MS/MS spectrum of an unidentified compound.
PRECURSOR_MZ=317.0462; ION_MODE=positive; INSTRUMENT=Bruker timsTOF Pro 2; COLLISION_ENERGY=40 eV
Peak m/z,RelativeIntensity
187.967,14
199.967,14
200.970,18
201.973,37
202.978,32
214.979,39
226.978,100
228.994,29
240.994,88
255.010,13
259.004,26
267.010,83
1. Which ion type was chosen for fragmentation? [M+H]+
2. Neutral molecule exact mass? 316.0381
3. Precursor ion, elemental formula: C13H15Cl2N2O3+
4. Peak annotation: 267.010 C12H9Cl2N2O+; 240.994 C10H7Cl2N2O+; 226.978 C9H5Cl2N2O+
5. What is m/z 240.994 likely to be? C10H7Cl2N2O+
6. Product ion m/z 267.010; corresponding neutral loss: CH6O2
7. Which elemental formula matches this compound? C13H14Cl2N2O3
8. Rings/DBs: 7
9. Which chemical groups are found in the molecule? alcohol, methoxy, aniline nitrogen, benzene ring, pyrrolidine, aryl chloride
10. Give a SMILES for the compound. c1(Cl)cc(Cl)cc2nc(N3CC(OC)CC3CO)oc12
11. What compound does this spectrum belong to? [(2S,4R)-1-(5,7-dichloro-1,3-benzoxazol-2-yl)-4-methoxypyrrolidin-2-yl]methanol
